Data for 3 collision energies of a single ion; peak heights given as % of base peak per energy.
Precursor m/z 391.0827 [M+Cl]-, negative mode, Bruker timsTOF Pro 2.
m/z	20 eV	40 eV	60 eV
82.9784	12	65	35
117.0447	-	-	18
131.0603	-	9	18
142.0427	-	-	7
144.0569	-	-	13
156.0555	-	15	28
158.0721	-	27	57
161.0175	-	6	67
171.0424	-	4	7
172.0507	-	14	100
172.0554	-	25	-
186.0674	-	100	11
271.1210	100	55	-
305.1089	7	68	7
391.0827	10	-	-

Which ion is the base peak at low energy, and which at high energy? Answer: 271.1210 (C14H15N4O2-) and 172.0507 (C9H6N3O-), respectively.
1. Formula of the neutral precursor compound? C15H18F2N4O2S
2. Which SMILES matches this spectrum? CC(C)NC(=O)CNC(=O)Cn1c(SC(F)F)nc2ccccc21
